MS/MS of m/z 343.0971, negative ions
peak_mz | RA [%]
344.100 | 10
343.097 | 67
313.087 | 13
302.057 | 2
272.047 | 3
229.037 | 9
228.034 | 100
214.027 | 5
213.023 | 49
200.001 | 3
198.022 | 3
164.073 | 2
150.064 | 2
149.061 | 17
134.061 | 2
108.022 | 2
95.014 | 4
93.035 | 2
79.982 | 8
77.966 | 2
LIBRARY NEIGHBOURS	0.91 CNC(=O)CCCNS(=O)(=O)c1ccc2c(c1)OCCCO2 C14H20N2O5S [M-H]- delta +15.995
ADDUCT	[M-H]-
NEUTRAL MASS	344.1042
FORMULA	C14H20N2O6S
FRAGMENTS	313.087 C13H17N2O5S-, 228.034 C9H10NO4S-, 213.023 C9H9O4S-, 198.022 C8H8NO3S-, 149.061 C9H9O2-, 79.982 H2NO2S-
SMILES	CONC(=O)CCCNS(=O)(=O)c1ccc2c(c1)OCCCO2
INSTRUMENT	Bruker timsTOF Pro 2
COLLISION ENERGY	stepped 20/40/60 eV
CCS	172.0
